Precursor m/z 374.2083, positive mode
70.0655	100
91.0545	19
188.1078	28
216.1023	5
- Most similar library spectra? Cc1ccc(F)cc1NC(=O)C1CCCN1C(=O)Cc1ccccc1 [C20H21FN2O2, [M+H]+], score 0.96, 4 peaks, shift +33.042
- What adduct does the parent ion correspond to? [M+H]+
- Elemental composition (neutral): C20H27N3O4
- Major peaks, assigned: 188.1078 C12H14NO+, 91.0545 C7H7+, 70.0655 C4H8N+
- Identify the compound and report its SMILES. C1CCN(C(=O)Cc2ccccc2)C1C(=O)N(C)CC(=O)N1CCOCC1
- MS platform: Bruker timsTOF Pro 2
- CE: 40 eV
- Collision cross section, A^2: 187.1
